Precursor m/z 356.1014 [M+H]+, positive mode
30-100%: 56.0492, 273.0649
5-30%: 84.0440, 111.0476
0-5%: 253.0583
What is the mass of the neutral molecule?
355.0944
Formula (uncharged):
C16H13F4N3O2
What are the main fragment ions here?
273.0649 C12H9F4N2O+; 111.0476 C6H6FN+; 84.0440 C4H6NO+; 56.0492 C3H6N+
Structural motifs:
amide, primary amine, benzene ring, pyridine, trifluoromethyl, aryl fluoride
What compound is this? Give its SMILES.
NC1(C(=O)Nc2ccc(Oc3ccc(C(F)(F)F)cn3)c(F)c2)CC1
Instrument:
Orbitrap ID-X
Which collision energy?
NCE 30%
